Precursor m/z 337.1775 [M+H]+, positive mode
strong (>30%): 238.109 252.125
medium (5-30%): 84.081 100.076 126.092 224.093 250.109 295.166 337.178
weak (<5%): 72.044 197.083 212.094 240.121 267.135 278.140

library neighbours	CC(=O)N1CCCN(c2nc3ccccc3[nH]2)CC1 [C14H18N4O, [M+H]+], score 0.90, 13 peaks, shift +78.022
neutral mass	336.1699
candidate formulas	C18H20N6O (+1.1 ppm), C10H24N8O3S (+3.0 ppm), C23H22F2 (+3.8 ppm), C20H29ClS (+7.1 ppm), C15H30ClN2O2P (-9.3 ppm); 41 CHNOPSFCl formulas within 10 ppm
formula	C18H20N6O
fragments	295.166 C16H19N6+; 252.125 C14H14N5+; 250.109 C14H12N5+; 238.109 C13H12N5+; 224.093 C12H10N5+; 126.092 C7H12NO+; 100.076 C5H10NO+; 84.081 C5H10N+
neutral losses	C2H2O (ketene) to 295.166
smiles	CC(=O)N1CCCN(c2ncnc3c2cnn3-c2ccccc2)CC1
instrument	Bruker timsTOF Pro 2
collision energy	40 eV
ccs	177.9
